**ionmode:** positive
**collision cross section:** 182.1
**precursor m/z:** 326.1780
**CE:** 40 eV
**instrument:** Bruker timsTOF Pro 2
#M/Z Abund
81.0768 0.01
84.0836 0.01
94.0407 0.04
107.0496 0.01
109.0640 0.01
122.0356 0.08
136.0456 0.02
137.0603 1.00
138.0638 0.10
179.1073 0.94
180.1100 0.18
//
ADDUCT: [M+H]+
FORMULA: C17H27NO3S
SMILES: c1(CN2CCS(=O)C(C)C2C)ccc(OC)c(OCCC)c1
